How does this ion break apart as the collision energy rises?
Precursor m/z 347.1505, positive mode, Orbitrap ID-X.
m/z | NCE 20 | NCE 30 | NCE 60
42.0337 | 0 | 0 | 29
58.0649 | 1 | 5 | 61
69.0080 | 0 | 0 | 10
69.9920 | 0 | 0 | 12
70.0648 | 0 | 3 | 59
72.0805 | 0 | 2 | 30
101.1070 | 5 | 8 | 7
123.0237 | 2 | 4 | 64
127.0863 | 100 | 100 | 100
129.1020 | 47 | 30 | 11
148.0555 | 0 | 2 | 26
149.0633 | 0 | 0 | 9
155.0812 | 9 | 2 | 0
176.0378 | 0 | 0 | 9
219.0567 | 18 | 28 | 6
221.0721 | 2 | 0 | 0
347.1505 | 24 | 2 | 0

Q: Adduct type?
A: [M+H]+
Q: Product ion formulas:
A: 219.0567 C11H8FN2O2+; 148.0555 C9H7FN+; 129.1020 C6H13N2O+; 127.0863 C6H11N2O+; 72.0805 C4H10N+; 70.0648 C4H8N+; 58.0649 C3H8N+; 42.0337 C2H4N+
Q: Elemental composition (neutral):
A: C17H19FN4O3
Q: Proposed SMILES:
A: c1(-c2onc(NC(=O)N3CC(=O)N(C)C(C)C3)c2C)ccccc1F
